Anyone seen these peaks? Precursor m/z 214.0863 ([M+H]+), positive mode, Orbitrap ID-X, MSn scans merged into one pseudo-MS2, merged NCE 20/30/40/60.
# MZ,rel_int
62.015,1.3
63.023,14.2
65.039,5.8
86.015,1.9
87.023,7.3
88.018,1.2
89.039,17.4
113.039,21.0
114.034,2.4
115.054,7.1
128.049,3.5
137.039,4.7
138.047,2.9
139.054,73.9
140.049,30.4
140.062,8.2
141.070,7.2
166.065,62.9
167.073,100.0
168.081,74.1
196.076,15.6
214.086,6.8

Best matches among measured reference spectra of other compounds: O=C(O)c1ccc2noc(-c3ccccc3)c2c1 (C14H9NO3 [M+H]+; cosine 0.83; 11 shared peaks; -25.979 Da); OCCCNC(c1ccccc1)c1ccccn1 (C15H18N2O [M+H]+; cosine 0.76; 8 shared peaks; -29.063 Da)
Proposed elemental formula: C13H11NO2
Write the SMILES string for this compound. O=C(O)C1(c2nccc3ccccc23)CC1
